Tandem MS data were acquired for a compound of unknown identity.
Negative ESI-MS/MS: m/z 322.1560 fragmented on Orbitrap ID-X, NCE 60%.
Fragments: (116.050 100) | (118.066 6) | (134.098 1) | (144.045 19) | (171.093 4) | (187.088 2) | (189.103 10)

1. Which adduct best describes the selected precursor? [M-H]-
2. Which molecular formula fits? C19H21N3O2
3. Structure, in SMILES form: CCNC(=O)C1Cc2ccccc2N1C(=O)NCc1ccccc1
